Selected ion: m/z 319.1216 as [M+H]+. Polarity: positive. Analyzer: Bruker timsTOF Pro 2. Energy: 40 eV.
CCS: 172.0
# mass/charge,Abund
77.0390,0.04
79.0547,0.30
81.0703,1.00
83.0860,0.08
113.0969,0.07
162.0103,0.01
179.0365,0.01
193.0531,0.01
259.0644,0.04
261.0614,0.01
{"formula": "C17H19ClN2O2", "smiles": "COCCC1(C(=O)Nc2ccc3cccc(Cl)c3n2)CCC1"}
